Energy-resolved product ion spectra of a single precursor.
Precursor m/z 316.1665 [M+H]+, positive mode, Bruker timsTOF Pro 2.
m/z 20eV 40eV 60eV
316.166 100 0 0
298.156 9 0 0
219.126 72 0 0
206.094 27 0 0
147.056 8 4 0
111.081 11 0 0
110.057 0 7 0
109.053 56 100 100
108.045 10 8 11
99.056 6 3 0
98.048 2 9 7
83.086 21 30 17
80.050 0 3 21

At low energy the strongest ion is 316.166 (C17H22N3O3+), but at high energy 109.053 (C6H7NO+) outgrows it.
Identify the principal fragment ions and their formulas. 219.126 C13H17NO2+, 206.094 C10H12N3O2+, 111.081 C7H11O+, 109.053 C6H7NO+, 108.045 C6H6NO+, 83.086 C6H11+, 80.050 C5H6N+. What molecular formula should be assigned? C17H21N3O3. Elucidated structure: N(C(=O)C1CCCCC1)c1ccc(OCc2nnc(C)o2)cc1. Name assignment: N-{4-[(5-methyl-1,3,4-oxadiazol-2-yl)methoxy]phenyl}cyclohexanecarboxamide.
